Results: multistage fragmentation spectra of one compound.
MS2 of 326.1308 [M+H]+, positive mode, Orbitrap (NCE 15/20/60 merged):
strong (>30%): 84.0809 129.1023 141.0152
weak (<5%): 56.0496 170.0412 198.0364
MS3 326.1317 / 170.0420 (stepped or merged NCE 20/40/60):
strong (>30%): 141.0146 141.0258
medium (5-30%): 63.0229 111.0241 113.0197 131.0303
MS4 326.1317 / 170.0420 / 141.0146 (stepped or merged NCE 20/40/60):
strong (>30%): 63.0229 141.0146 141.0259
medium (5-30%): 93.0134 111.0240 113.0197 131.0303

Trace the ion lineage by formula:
C15H18F2N3O3+, minus C7H12N2O2 gives C8H6F2NO+, minus CH3N gives C7H3F2O+
Q: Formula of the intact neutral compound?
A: C15H17F2N3O3
Q: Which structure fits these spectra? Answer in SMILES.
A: O=C(CNC(=O)c1ccc(F)c(F)c1)NC1CCCCNC1=O
